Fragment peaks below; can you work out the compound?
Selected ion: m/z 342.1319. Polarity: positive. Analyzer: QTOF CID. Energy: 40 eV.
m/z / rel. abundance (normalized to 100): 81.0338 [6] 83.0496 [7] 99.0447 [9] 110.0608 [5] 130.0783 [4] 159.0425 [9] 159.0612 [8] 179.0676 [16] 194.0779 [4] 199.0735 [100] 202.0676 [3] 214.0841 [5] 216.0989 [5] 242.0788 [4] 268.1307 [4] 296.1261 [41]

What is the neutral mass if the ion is [M+H]+? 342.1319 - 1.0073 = 341.1246 Da.
Taking C17H18F3NO3 from the 59 candidates at 10 ppm (+2.2 ppm error, RDBE 8).
Main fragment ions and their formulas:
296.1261 C16H17F3NO+, loss of formic acid (or H2O + CO) (CH2O2)
216.0989 C11H13F3N+, loss of C6H6O3
214.0841 C11H11F3N+, loss of C6H8O3
199.0735 C11H10F3+, loss of C6H9NO3
194.0779 C11H10F2N+, loss of C6H9FO3
159.0425 C8H6F3+, loss of C9H13NO3
99.0447 C5H7O2+, loss of C12H12F3NO
83.0496 C5H7O+, loss of C12H12F3NO2
81.0338 C5H5O+, loss of C12H14F3NO2
We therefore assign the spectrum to OC(=O)C1(C(=O)N2CCC(c3ccccc3C(F)(F)F)C2)CCC1, a compound of formula C17H18F3NO3.
